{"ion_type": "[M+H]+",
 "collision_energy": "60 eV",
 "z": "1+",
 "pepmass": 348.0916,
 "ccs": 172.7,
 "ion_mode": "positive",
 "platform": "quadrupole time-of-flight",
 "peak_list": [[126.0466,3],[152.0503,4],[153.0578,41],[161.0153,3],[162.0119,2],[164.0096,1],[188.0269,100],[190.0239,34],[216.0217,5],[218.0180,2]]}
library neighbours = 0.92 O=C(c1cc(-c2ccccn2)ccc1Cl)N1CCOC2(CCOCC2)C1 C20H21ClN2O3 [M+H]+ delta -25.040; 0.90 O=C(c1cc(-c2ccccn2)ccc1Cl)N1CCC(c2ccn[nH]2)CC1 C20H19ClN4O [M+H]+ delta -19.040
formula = C17H15ClFN3O2
rdbe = 11
smiles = NC(=O)C1CC(F)CN1C(=O)c1cc(-c2ccccn2)ccc1Cl
name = (2S,4R)-1-[2-chloro-5-(pyridin-2-yl)benzoyl]-4-fluoropyrrolidine-2-carboxamide
